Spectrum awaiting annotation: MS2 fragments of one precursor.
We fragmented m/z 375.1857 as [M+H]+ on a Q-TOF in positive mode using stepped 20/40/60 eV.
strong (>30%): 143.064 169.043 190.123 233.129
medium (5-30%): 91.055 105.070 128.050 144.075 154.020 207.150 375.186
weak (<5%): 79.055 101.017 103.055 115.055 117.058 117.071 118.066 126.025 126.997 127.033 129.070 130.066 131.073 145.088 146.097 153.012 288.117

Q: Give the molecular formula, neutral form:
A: C19H26N4O2S
Q: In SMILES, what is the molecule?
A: CC(C)c1cnc(NC(=O)NC(CN2CCOCC2)c2ccccc2)s1
